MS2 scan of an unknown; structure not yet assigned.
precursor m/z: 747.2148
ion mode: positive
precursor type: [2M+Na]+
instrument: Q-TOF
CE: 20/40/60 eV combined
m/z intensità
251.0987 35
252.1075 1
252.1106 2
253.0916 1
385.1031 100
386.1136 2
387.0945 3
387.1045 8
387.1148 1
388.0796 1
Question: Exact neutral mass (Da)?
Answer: 362.1134
Question: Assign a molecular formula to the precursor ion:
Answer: C30H46F2N4NaO6S4+
Question: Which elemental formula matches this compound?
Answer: C15H23FN2O3S2
Question: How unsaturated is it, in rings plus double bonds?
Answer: 5
Question: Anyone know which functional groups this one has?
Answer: amide; sulfone; tertiary amine; pyrrolidine; thiophene
Question: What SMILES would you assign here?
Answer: N1(Cc2cccs2)CC(F)CC1CN(C)C(=O)CS(=O)(=O)CC
